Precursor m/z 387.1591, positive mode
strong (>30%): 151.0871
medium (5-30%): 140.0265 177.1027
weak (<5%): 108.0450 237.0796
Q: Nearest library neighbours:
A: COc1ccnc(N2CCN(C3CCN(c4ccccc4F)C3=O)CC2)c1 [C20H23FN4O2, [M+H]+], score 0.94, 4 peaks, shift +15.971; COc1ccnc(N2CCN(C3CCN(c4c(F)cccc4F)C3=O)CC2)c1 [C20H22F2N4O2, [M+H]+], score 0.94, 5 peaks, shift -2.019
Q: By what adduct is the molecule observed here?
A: [M+H]+
Q: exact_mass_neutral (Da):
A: 386.1510
Q: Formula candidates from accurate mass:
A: C18H22N6O2S (-1.7 ppm), C20H23ClN4O2 (+2.3 ppm), C15H24Cl2N8 (+4.5 ppm), C18H27O7P (+6.2 ppm), C23H21F3O2 (+6.4 ppm); 111 CHNOPSFCl formulas within 10 ppm
Q: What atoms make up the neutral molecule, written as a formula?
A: C20H23ClN4O2
Q: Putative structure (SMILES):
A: COc1ccnc(N2CCN(C3CCN(c4ccccc4Cl)C3=O)CC2)c1
Q: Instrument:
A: Bruker timsTOF Pro 2
Q: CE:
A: 40 eV
Q: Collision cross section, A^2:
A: 189.1
